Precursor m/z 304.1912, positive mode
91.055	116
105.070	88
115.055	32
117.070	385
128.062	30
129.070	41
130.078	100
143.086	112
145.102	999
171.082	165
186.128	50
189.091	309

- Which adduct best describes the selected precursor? [M+H]+
- Formulas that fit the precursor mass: C18H25NO3 (+1.6 ppm), C8H23F2N7O3 (+2.9 ppm), C16H22FN5 (-6.6 ppm), C15H29NO3S (-9.5 ppm), C16H24F3NO (+9.6 ppm); 12 CHNOPSFCl formulas within 10 ppm
- Provide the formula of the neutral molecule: C18H25NO3
- Major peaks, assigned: 189.091 C12H13O2+; 145.102 C11H13+; 117.070 C9H9+
- Anything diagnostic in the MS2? 91.055 = benzyl/tropylium
- Predicted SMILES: CC1(C)CC(NCC2CCCc3ccc(C(=O)O)cc32)CO1
- Common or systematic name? 8-{[(5,5-dimethyloxolan-3-yl)amino]methyl}-5,6,7,8-tetrahydronaphthalene-2-carboxylic acid
- Which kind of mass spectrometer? Bruker timsTOF Pro 2
- Energy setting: 40 eV
- Collision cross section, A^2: 172.9
